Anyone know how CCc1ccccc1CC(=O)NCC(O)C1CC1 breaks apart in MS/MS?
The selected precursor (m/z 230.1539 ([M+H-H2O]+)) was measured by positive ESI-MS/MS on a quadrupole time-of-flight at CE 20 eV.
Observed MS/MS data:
- 119.0863		100 C9H11+
- 84.0818		56 C5H10N+
- 230.1548		48 C15H20NO+
- 148.1130		5 C10H14N+
- 117.0713		3 C9H9+
- 91.0556		2 C7H7+
Ion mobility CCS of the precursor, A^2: 155.5
